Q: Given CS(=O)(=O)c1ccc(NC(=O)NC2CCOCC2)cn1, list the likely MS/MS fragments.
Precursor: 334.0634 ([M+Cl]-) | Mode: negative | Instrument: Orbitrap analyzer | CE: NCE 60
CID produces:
big peaks: m/z 108.032, 171.023 [C6H7N2O2S-]
mid-size peaks: m/z 155.999
small peaks: m/z 92.037 [C5H4N2-]
